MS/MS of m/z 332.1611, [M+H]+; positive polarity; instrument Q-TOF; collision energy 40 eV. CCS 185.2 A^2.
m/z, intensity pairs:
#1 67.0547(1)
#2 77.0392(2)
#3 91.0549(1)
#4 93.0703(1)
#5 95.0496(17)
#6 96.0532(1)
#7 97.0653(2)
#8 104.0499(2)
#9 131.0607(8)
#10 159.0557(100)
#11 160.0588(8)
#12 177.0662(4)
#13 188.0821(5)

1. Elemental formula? C17H21N3O4
2. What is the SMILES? c1c(C)ccn2cc(C(=O)NCC(C(=O)O)C3CCOCC3)nc12
